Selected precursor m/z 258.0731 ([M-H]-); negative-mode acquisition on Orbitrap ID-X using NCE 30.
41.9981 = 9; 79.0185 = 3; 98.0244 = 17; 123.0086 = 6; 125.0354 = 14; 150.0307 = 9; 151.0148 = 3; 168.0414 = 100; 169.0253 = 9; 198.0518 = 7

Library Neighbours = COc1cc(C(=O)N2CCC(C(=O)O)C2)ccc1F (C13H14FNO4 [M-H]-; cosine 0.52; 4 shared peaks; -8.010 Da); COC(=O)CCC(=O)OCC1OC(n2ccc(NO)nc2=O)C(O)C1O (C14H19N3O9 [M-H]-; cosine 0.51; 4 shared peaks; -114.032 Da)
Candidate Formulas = C9H13N3O6 (-0.2 ppm), C5H9F4N7O (-0.4 ppm), C9H19ClFNO2S (-2.0 ppm), C10H11F6N (+3.1 ppm), C10H17N3OS2 (-3.6 ppm); 13 CHNOPSFCl formulas within 5 ppm
Formula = C9H13N3O6
Fragments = 169.0253 C6H5N2O4-; 168.0414 C6H6N3O3-; 125.0354 C5H5N2O2-
Diagnostic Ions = 41.9981 = cyanate
Class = Nucleoside and nucleotide analogues / 3-ribofuranosylpyrazoles
Smiles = NC(=O)c1n[nH]c(C2OC(CO)C(O)C2O)c1O
Name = Pyrazofurin
Main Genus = Streptomyces
